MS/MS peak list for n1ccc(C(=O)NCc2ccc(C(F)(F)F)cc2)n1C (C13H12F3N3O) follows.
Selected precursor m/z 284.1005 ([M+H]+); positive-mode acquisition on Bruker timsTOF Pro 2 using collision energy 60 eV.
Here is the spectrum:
mz|I(rel)
109.046|100.0
159.042|47.7
119.030|18.8
139.036|7.5
83.061|6.4
99.024|5.7
83.030|5.7
147.036|2.3
